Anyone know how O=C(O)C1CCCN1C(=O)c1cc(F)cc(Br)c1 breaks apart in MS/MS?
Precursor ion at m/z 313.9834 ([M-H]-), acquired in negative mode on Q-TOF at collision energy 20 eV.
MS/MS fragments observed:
strong (>30%): 78.9190 [Br-] 190.0678 [C11H9FNO-] 313.9826 [C12H10BrFNO3-]
medium (5-30%): 249.9870 [C11H9BrNO-]
weak (<5%): 96.0439 [C5H6NO-] 172.9400 [C6H3BrF-]
